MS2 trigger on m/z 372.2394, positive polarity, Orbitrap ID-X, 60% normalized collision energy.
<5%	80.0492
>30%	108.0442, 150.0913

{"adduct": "[M+H]+", "candidate_formulas": "C20H29N5O2 (0.0 ppm), C20H37NOS2 (+1.3 ppm), C19H33NO6 (+3.6 ppm), C17H35F2NO3S (+4.2 ppm); 16 CHNOPSFCl formulas within 5 ppm", "formula": "C20H29N5O2", "precursor_ion": "C20H30N5O2+", "smiles": "CC(=O)NCC1CN(C(=O)c2ccn(C(C)C)c2C)CC1c1cncn1C"}
